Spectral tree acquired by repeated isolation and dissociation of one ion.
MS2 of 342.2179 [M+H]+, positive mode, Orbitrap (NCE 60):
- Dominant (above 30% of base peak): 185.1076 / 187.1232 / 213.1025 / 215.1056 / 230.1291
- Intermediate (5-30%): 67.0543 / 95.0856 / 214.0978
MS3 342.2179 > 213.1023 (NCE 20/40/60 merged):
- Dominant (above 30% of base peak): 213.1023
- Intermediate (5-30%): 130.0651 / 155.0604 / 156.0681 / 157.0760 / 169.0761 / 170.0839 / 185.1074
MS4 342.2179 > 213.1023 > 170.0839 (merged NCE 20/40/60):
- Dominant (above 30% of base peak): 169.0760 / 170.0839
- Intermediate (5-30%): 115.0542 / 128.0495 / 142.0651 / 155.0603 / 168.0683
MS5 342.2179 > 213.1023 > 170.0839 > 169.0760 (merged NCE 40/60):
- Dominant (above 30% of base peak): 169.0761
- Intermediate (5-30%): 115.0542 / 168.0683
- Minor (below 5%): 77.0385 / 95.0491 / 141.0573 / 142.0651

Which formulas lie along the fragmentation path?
C20H28N3O2+ -(C7H15NO)-> C13H13N2O+ -(C2H3O)-> C11H10N2+ -(H)-> C11H9N2+
Empirical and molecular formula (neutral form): C20H27N3O2
Which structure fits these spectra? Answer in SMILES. CCc1nc2ccc(C(=O)NC3CCC(CO)CC3)cc2nc1CC
Name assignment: 2,3-diethyl-N-[(1s,4s)-4-(hydroxymethyl)cyclohexyl]quinoxaline-6-carboxamide
